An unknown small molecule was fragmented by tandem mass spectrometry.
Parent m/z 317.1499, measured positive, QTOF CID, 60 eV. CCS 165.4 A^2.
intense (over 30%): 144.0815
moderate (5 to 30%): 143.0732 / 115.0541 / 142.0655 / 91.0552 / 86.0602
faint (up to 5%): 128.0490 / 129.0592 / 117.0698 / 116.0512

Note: [M+H]+ assumed; M = 317.1499 - 1.0073 = 316.1426 Da.
Accurate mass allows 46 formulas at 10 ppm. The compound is C17H20N2O4 (+1.0 ppm, 9 rings plus double bonds).
Proposed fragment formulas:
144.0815 C10H10N+, loss of C7H11NO4
143.0732 C10H9N+, loss of C7H12NO4
142.0655 C10H8N+, loss of C7H13NO4
115.0541 C9H7+, loss of C8H14N2O4
86.0602 C4H8NO+, loss of C13H13NO3
Give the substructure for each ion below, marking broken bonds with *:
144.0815 *Cc1c[nH]c2c(C)cccc12
143.0732 *Cc1c[nH]c2c(C)cccc12
142.0655 *Cc1c[nH]c2c(C)cccc12
86.0602 *C1CN(*)CCO1
So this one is 4-[3-(7-methyl-1H-indol-3-yl)propanoyl]morpholine-2-carboxylic acid, C17H20N2O4, with SMILES Cc1cccc2c(CCC(=O)N3CCOC(C(=O)O)C3)c[nH]c12.
